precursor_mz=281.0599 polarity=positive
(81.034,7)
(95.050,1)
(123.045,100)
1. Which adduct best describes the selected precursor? [M+H]+
2. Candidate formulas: C12H12N2O4S (+3.0 ppm), C10H9FN6OS (-5.8 ppm), C12H12F4OS (-6.7 ppm), C6H12ClF3N4O3 (-8.5 ppm), C12H15ClF2OS (+9.3 ppm); 51 CHNOPSFCl formulas within 10 ppm
3. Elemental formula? C12H12N2O4S
4. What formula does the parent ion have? C12H13N2O4S+
5. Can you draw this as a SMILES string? Cc1cc(C(=O)NCc2nc(C(=O)O)cs2)c(C)o1
6. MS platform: Bruker timsTOF Pro 2
7. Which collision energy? stepped 20/40/60 eV
8. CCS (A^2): 163.2
